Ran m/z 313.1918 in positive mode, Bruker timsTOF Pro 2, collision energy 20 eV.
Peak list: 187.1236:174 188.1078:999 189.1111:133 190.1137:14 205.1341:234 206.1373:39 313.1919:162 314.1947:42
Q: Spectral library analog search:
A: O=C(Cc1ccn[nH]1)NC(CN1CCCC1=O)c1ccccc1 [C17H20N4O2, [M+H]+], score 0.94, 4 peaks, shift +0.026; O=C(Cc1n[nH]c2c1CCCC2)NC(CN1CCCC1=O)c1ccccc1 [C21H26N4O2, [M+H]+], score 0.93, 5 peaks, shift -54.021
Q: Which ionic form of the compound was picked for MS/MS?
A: [M+H]+
Q: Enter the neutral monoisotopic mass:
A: 312.1838
Q: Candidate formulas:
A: C13H30Cl2N4 (-0.7 ppm), C19H24N2O2 (+2.4 ppm), C16H28ClF3 (+4.4 ppm), C14H30FO4P (-6.6 ppm), C16H25F5 (-10.0 ppm); 26 CHNOPSFCl formulas within 10 ppm
Q: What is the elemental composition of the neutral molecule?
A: C19H24N2O2
Q: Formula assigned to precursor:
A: C19H25N2O2+
Q: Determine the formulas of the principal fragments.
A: 205.1341 C12H17N2O+; 188.1078 C12H14NO+; 187.1236 C12H15N2+
Q: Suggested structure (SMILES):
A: O=C(CC1C=CCC1)NC(CN1CCCC1=O)c1ccccc1
